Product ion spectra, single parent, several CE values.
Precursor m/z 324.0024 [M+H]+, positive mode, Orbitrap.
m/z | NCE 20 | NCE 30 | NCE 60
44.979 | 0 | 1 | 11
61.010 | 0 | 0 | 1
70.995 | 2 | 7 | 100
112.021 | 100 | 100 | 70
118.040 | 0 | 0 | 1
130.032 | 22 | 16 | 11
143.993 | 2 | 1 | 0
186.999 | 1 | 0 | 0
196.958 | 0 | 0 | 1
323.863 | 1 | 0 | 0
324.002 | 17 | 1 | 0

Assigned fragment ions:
112.021 C5H6NS+, 44.979 CHS+
Neutral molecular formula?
C13H10ClN3OS2
Elucidated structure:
Cc1nc(CSc2nnc(-c3ccc(Cl)cc3)o2)cs1
Can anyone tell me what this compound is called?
2-(4-chlorophenyl)-5-{[(2-methyl-1,3-thiazol-4-yl)methyl]sulfanyl}-1,3,4-oxadiazole
